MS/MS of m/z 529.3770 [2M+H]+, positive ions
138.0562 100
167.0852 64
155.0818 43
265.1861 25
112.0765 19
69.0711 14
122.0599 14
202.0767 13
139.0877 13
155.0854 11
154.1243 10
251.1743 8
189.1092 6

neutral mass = 264.1838
formula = C15H24N2O2
fragments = 155.0818 C7H11N2O2+, 138.0562 C7H8NO2+, 112.0765 C6H10NO+
groups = amide
smiles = C1(CC)CCCCCN1C(=O)c1cc(C(C)C)on1
instrument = Bruker timsTOF Pro 2
collision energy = 60 eV
